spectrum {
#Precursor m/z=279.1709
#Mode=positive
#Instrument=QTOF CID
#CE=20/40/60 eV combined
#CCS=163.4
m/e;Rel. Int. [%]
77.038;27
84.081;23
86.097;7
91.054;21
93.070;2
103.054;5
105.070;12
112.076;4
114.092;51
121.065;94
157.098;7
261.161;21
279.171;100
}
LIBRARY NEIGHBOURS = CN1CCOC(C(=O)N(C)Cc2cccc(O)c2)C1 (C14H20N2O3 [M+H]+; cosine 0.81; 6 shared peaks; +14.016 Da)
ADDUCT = [M+H]+
NEUTRAL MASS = 278.1630
FORMULA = C15H22N2O3
FRAGMENTS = 121.065 C8H9O+; 114.092 C6H12NO+; 91.054 C7H7+; 84.081 C5H10N+; 77.038 C6H5+
DIAGNOSTIC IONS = 91.054 = benzyl/tropylium; 77.038 = phenyl
SMILES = CCN1CCOC(C(=O)NCc2cccc(CO)c2)C1
